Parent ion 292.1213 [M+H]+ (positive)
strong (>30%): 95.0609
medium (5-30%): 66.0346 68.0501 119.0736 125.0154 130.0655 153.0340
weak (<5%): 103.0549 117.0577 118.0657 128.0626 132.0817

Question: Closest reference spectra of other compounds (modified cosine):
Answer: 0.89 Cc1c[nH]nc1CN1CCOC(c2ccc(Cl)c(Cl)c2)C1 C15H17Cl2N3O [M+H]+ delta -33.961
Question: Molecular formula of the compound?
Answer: C15H18ClN3O
Question: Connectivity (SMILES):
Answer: Cc1n[nH]cc1CN1CCOC(c2ccc(Cl)cc2)C1
Question: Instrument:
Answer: Bruker timsTOF Pro 2
Question: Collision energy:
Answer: 60 eV
Question: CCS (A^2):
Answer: 173.8
